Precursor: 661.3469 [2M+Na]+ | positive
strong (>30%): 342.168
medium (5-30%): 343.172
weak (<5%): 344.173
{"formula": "C18H25NO4", "instrument": "Bruker timsTOF Pro 2", "collision_energy": "20 eV", "ccs": "273.7"}
